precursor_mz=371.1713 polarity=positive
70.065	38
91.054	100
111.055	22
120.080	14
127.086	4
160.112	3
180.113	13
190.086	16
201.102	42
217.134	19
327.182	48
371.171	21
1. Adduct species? [M+H]+
2. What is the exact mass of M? 370.1641
3. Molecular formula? C19H22N4O4
4. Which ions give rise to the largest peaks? 327.182 C18H23N4O2+, 201.102 C12H13N2O+, 111.055 C5H7N2O+, 91.054 C7H7+, 70.065 C4H8N+
5. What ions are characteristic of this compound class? 91.054 = benzyl/tropylium, 70.065 = pyrrolinium (proline/pyrrolidine immonium)
6. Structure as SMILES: Cc1nccc(OC2CCN(C(=O)CNC(=O)OCc3ccccc3)C2)n1
7. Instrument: Orbitrap ID-X
8. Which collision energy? 20% (normalized)
